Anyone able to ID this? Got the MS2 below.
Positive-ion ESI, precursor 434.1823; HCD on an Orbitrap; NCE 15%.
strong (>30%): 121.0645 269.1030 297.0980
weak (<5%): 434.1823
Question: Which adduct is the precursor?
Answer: [M+H]+
Question: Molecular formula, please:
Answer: C23H23N5O4
Question: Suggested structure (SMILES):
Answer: CCOc1ccc(-c2cc3c(=O)n(CC(=O)NCc4cccc(OC)c4)ncn3n2)cc1
